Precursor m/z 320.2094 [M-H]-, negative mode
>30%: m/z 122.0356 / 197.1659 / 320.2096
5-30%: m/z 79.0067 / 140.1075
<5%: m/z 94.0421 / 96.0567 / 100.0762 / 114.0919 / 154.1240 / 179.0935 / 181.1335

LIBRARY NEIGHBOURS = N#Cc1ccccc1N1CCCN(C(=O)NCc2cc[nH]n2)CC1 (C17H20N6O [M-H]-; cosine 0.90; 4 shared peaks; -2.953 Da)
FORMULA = C16H27N5O2
SMILES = O=C(Cc1cnnn1C)N1C(C)CN(C(=O)C(C)(C)C)CC1C
INSTRUMENT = Bruker timsTOF Pro 2
COLLISION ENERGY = stepped 20/40/60 eV
CCS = 185.8
